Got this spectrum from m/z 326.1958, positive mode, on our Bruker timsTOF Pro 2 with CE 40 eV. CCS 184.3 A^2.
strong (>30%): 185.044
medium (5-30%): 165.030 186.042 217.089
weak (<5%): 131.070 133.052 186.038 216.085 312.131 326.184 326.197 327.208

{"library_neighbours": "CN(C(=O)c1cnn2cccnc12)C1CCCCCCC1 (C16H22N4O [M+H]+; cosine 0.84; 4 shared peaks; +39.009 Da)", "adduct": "[M+Na]+", "candidate_formulas": "C16H25N5O (+2.2 ppm), C15H30ClN3O (-3.8 ppm), C11H25F4N5 (+6.5 ppm), C15H29NO5 (+6.6 ppm), C13H29N5OS (-8.9 ppm); 8 CHNOPSFCl formulas within 10 ppm", "formula": "C16H25N5O", "precursor_ion": "C16H25N5NaO+", "fragments": "185.044 C7H6N4NaO+", "smiles": "CN(C(=O)Nc1ccn(CCC#N)n1)C1CCCCCCC1"}
